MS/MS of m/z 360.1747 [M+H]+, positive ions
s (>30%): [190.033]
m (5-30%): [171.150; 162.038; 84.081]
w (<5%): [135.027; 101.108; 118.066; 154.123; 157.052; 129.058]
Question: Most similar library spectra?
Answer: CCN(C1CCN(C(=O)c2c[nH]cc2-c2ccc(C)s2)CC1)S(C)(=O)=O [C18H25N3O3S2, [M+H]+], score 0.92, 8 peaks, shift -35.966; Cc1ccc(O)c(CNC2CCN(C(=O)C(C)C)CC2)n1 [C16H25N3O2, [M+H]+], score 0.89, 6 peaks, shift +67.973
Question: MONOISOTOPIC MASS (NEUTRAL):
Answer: 359.1667
Question: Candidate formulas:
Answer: C19H25N3O2S (+1.9 ppm), C12H22FN9OS (+6.2 ppm), C19H22FN3O3 (+8.1 ppm); 65 CHNOPSFCl formulas within 10 ppm
Question: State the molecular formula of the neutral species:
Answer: C19H25N3O2S
Question: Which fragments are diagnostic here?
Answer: 84.081 = tetrahydropyridinium (piperidine type)
Question: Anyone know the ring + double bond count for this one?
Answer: 9
Question: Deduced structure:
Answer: Cc1ccc(-c2c[nH]cc2C(=O)N2CCC(NC(=O)C(C)C)CC2)s1
Question: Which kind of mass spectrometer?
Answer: Bruker timsTOF Pro 2
Question: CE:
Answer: 40 eV
Question: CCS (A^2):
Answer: 190.9
